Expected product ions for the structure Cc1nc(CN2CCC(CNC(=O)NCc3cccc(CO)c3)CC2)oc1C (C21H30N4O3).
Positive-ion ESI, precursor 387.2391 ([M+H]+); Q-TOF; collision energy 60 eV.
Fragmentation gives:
67.0549 3
69.0342 4
77.0389 7
79.0550 7
81.0702 7
82.0656 15
84.0812 5
91.0546 4
94.0656 9
95.0730 9
96.0810 12
98.0966 11
108.0812 10
110.0603 88
110.0967 89
112.1122 3
121.0649 39
141.1025 9
153.1025 100
155.1183 3
Collision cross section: 191.0
